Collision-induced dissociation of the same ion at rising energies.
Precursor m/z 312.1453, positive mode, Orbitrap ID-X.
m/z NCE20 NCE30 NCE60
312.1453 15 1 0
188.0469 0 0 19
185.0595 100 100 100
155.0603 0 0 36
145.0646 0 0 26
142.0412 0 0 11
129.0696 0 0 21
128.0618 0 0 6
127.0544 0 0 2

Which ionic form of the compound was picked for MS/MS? [M+H]+. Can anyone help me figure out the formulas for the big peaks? 185.0595 C12H9O2+; 145.0646 C10H9O+; 142.0412 C10H6O+; 129.0696 C10H9+. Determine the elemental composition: C16H17N5O2. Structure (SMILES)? CCCn1nnc(NC(=O)c2cc3ccccc3cc2OC)n1.
